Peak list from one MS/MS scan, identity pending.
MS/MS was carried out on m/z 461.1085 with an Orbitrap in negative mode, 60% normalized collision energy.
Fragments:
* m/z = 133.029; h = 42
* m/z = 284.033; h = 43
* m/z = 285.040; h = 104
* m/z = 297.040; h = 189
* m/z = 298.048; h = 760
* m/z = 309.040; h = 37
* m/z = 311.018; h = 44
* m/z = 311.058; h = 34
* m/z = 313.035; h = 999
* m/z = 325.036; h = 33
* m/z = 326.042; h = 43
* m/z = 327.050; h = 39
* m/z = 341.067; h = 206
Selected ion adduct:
[M-H]-
MolecularFormula:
C22H22O11
Substructures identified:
phenol, alcohol, methoxy, benzene ring
Resolved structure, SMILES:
COc1cc2oc(-c3ccc(O)c(O)c3)cc(=O)c2c(O)c1C1OC(CO)C(O)C(O)C1O
Compound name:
Swertiajaponin
